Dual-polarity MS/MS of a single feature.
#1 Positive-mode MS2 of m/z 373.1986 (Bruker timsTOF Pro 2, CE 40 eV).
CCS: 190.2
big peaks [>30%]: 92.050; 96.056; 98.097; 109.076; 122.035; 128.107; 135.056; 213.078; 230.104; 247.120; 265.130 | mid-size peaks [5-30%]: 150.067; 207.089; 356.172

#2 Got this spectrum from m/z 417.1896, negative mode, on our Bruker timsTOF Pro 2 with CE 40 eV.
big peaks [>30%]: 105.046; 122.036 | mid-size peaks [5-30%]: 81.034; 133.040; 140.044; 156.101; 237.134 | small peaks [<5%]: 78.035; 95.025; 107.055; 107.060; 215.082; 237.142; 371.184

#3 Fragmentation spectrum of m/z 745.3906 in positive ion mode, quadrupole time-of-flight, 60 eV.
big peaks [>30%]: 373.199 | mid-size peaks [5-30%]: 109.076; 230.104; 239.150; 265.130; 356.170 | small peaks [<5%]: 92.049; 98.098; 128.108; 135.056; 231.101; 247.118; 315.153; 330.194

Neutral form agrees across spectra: 372.1913 from 373.1986 as [M+H]+, 372.1914 from 417.1896 as [M+HCOO]-, 372.1917 from 745.3906 as [2M+H]+.
{"formula": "C18H24N6O3", "fragments": "from the [2M+H]+ precursor, 373.199 C18H25N6O3+, 265.130 C12H17N4O3+, 239.150 C11H19N4O2+, 230.104 C11H12N5O+, 109.076 C6H9N2+", "smiles": "CC1CN(C(=O)Cn2cc(NC(=O)NCc3cccnc3)cn2)CC(C)O1"}
